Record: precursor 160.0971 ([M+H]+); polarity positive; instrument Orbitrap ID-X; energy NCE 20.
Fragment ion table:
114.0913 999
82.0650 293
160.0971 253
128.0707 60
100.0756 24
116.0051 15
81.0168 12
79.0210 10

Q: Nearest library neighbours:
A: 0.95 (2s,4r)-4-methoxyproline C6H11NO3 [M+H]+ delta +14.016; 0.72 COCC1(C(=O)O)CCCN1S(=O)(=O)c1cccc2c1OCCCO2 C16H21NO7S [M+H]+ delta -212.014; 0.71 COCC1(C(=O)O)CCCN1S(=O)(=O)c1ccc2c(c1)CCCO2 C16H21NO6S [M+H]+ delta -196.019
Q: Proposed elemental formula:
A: C7H13NO3
Q: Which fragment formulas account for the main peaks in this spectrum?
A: 128.0707 C6H10NO2+; 114.0913 C6H12NO+; 82.0650 C5H8N+
Q: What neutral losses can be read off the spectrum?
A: CH4O (methanol) to 128.0707; CH2O2 (formic acid (or H2O + CO)) to 114.0913
Q: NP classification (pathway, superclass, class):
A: Alkaloids; Ornithine alkaloids
Q: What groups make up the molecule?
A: carboxylic acid; methoxy; tertiary amine; pyrrolidine
Q: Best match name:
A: (2S,4S)-4-Methoxy-1-methylpyrrolidine-2-carboxylic acid
Q: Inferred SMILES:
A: COC1CC(C(=O)O)N(C)C1
Q: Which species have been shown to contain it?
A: Petiveria alliacea
